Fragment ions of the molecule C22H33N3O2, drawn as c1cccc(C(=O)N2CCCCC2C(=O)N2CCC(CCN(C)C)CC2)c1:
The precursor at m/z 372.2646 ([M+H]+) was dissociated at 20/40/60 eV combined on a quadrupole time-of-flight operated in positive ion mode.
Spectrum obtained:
77.039:122[C6H5+] 105.034:999[C7H5O+] 188.108:443[C12H14NO+] 216.103:646[C13H14NO2+] 372.266:172[C22H34N3O2+]
CCS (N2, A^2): 186.2
